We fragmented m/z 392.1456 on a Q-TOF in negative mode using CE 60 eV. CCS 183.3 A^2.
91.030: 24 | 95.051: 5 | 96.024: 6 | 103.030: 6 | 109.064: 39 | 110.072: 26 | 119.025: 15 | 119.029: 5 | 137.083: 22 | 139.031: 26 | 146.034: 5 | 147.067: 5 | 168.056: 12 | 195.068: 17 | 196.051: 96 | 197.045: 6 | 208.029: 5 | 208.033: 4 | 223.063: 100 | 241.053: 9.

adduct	[M-H]-
formula	C17H18F3N7O
precursor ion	C17H17F3N7O-
groups	tertiary amine; pyridine; pyrrolidine; trifluoromethyl
smiles	CCc1nc(CN2CCC(c3nc(-c4ccncc4)no3)(C(F)(F)F)C2)n[nH]1
